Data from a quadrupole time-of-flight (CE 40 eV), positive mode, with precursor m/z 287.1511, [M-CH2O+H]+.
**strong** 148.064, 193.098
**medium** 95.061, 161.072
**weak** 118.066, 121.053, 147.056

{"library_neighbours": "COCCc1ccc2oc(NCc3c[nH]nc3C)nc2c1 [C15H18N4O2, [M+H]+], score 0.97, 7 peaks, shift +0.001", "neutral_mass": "316.1535", "formula": "C16H20N4O3", "precursor_ion": "C15H19N4O2+", "rdbe": "9", "smiles": "CCc1nocc1C(=O)N1CC2CCCC2(c2nc(C)no2)C1"}
